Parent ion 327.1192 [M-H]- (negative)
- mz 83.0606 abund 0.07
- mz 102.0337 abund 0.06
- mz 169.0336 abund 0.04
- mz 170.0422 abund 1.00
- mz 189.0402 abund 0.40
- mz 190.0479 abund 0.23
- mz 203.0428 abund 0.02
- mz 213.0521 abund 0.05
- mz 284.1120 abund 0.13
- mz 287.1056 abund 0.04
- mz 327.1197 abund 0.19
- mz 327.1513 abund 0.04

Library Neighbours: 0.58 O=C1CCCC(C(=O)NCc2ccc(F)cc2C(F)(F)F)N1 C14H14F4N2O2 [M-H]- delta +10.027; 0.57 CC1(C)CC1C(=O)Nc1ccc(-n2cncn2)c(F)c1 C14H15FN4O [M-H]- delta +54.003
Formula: C13H15F3N6O
Smiles: n1nnc(Cn2nc(C3CC3)cc(C(F)(F)F)c2=O)n1CCC
Instrument: Bruker timsTOF Pro 2
Collision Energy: 20/40/60 eV combined
Ccs: 170.8
